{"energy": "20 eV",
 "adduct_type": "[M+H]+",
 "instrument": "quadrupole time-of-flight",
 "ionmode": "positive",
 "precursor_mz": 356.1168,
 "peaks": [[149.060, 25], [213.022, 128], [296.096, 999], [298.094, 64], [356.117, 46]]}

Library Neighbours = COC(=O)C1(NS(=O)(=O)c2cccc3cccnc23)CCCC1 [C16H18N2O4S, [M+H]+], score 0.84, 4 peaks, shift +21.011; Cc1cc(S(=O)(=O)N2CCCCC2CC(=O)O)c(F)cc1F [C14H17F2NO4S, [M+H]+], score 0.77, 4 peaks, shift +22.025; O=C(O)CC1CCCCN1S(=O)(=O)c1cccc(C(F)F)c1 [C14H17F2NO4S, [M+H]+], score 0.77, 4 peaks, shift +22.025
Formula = C16H21NO6S
Smiles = COC(=O)C1CCCCN1S(=O)(=O)c1ccc2c(c1)OCCCO2
